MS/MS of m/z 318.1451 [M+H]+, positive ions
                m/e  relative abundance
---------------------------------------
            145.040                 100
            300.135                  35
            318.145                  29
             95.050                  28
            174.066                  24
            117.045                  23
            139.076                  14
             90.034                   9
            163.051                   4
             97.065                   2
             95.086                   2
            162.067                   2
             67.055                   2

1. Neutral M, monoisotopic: 317.1376
2. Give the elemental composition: C16H19N3O4
3. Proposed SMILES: O=C(NCC(C(=O)O)C1CCOCC1)c1cn2ccccc2n1
4. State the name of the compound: 3-({imidazo[1,2-a]pyridin-2-yl}formamido)-2-(oxan-4-yl)propanoic acid
5. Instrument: Bruker timsTOF Pro 2
6. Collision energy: stepped 20/40/60 eV
7. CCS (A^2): 179.8
